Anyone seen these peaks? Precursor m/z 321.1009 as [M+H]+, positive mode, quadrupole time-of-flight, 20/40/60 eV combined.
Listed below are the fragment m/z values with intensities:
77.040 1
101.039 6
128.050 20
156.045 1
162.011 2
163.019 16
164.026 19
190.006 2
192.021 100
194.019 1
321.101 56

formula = C16H17ClN2O3
rdbe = 9
groups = amide, methoxy, benzene ring, pyridine, morpholine, aryl chloride
smiles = COCC1CN(C(=O)c2ccc(Cl)c3ncccc23)CCO1
name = 8-chloro-5-[2-(methoxymethyl)morpholine-4-carbonyl]quinoline
